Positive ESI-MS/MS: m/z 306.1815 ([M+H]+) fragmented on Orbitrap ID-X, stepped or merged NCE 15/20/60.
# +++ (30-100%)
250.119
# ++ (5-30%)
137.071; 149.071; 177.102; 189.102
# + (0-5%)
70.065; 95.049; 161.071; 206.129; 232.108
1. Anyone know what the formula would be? C16H23N3O3
2. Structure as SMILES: CC(C)(C)OC(=O)N1CC(Cn2nc3c(cc2=O)CCC3)C1
